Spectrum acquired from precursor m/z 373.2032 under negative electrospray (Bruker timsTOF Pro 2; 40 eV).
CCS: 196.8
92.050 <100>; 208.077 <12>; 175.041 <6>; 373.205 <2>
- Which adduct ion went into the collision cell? [M-H]-
- Write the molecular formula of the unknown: C23H26N4O
- Ring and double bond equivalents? 13
- Elucidated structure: Cn1cc(C2CCN(C(C(=O)Nc3ccccc3)c3ccccc3)CC2)cn1
